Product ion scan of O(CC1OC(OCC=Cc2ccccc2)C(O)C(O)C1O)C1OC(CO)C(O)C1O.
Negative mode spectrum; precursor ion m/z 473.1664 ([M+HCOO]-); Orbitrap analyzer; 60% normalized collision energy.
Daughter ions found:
strong (>30%): 44.998 [CHO2-] 59.013 [C2H3O2-] 71.013 [C3H3O2-]
medium (5-30%): 55.019 [C3H3O-] 73.029 [C3H5O2-] 83.014 [C4H3O2-] 85.029 [C4H5O2-] 89.024 [C3H5O3-] 97.029 [C5H5O2-] 99.008 [C4H3O3-] 101.024 [C4H5O3-] 113.024 [C5H5O3-] 125.024 [C6H5O3-] 133.066 [C9H9O-]
weak (<5%): 57.034 [C3H5O-] 69.034 [C4H5O-] 95.014 [C5H3O2-] 131.050 [C9H7O-]
